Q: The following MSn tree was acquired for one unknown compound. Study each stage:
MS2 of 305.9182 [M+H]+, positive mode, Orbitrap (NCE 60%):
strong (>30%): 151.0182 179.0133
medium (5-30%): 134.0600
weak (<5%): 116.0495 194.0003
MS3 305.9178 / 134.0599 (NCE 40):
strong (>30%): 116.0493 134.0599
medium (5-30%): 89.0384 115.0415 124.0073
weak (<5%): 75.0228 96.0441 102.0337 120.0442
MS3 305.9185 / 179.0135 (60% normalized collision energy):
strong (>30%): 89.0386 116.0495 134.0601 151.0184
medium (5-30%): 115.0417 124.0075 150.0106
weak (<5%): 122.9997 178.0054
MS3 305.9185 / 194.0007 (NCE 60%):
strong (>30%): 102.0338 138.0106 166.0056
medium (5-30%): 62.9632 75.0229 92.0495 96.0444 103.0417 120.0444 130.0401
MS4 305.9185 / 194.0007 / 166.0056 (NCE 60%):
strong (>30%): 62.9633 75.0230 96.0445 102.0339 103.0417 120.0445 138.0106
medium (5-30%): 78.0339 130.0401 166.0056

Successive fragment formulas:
C9H6ClINO+, minus I gives C9H6ClNO+
1. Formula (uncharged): C9H5ClINO
2. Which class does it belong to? Quinolines and derivatives / Haloquinolines
3. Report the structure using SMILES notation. Oc1c(I)cc(Cl)c2cccnc12
4. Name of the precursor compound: clioquinol
